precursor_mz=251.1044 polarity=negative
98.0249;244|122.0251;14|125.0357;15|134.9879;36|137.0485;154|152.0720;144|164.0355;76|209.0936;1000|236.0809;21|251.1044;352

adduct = [M-H]-
formula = C12H16N2O4
neutral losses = C2H2O (ketene) to 209.0936
smiles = COc1ccc(OC)c(NC(=O)CNC(C)=O)c1
instrument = Orbitrap ID-X
collision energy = 20% (normalized)
